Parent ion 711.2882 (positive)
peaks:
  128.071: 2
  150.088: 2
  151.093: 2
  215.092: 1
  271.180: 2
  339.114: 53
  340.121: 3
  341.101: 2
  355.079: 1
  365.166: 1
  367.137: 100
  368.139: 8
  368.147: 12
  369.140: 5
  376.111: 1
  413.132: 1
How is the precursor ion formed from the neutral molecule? [2M+Na]+. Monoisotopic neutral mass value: 344.1485. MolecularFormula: C17H20N4O4. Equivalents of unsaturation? 10. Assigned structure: O=C1NC2(CCCCCCC2)C(=O)N1Cc1nc(-c2ccoc2)no1. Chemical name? 3-{[3-(furan-3-yl)-1,2,4-oxadiazol-5-yl]methyl}-1,3-diazaspiro[4.7]dodecane-2,4-dione. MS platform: Bruker timsTOF Pro 2. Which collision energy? 20/40/60 eV combined. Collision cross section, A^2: 265.2.
